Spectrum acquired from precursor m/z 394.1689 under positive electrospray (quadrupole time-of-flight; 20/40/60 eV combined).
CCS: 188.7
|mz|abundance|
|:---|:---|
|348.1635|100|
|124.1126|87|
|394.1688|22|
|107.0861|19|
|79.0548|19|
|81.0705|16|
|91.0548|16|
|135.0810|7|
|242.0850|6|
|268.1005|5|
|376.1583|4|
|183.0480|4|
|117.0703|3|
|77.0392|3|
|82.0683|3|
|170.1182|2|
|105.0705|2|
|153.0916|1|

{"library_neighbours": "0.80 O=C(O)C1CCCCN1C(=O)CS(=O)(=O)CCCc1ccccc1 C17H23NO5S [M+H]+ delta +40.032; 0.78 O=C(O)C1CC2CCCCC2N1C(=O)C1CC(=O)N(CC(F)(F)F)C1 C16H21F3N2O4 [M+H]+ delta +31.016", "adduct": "[M+H]+", "neutral_mass": "393.1610", "formula": "C20H27NO5S", "fragments": "348.1635 C19H26NO3S+, 242.0850 C11H16NO3S+, 135.0810 C9H11O+, 124.1126 C8H14N+, 107.0861 C8H11+, 91.0548 C7H7+, 81.0705 C6H9+, 79.0548 C6H7+", "neutral_losses": "CH2O2 (formic acid (or H2O + CO)) to 348.1635", "diagnostic_ions": "91.0548 = benzyl/tropylium", "smiles": "O=C(O)C1CC2CCCCC2N1C(=O)CS(=O)(=O)CCCc1ccccc1"}
